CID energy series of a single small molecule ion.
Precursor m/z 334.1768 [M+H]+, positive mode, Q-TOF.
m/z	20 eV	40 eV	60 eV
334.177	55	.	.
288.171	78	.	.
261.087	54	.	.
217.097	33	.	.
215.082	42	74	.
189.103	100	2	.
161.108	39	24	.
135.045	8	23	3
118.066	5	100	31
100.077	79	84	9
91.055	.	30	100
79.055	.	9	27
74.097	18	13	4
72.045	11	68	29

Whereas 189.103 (C11H13N2O+) is the most intense fragment under gentle conditions, 91.055 (C7H7+) prevails under harsh ones.
formula	C17H23N3O4
smiles	CCN(CC)C(=O)NC1CCN(C(C(=O)O)c2ccccc2)C1=O
